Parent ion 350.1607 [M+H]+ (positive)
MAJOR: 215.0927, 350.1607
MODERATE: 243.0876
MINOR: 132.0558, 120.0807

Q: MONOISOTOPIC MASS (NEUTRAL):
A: 349.1539
Q: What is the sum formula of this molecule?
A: C19H19N5O2
Q: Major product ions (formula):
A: 243.0876 C12H11N4O2+; 215.0927 C11H11N4O+
Q: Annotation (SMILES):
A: Cc1ccccc1NC(=O)Cn1nc(-c2cccnc2)n(C2CC2)c1=O
Q: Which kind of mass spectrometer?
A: Orbitrap ID-X
Q: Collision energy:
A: NCE 20
